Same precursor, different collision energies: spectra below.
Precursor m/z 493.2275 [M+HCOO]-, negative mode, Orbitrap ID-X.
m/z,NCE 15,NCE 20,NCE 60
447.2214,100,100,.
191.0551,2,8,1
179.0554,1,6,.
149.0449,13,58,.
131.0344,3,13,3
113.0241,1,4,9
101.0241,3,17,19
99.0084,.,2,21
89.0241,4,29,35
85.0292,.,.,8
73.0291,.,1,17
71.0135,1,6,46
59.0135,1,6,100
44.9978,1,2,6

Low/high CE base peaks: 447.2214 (C21H35O10-) / 59.0135 (C2H3O2-).
Q: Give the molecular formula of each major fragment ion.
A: 447.2214 C21H35O10-, 149.0449 C5H9O5-, 131.0344 C5H7O4-, 101.0241 C4H5O3-, 99.0084 C4H3O3-, 89.0241 C3H5O3-, 73.0291 C3H5O2-, 71.0135 C3H3O2-
Q: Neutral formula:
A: C21H36O10
Q: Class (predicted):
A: Prenol lipids / Terpene glycosides
Q: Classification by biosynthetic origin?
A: Terpenoids; Monoterpenoids
Q: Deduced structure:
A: CC(C)=CCCC(C)=CCOC1OC(COC2OCC(O)(CO)C2O)C(O)C(O)C1O
Q: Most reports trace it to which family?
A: Hypoxidaceae
